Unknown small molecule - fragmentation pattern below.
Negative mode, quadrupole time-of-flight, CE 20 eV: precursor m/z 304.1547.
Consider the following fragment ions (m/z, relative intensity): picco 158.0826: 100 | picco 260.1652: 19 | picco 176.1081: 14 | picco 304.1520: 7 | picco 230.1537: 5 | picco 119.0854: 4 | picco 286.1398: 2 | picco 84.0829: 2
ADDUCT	[M-H]-
FORMULA	C17H23NO4
SMILES	Cc1cccc(C(C)C(=O)N(CC(=O)O)C2CCOCC2)c1
NAME	2-[2-(3-methylphenyl)-N-(oxan-4-yl)propanamido]acetic acid
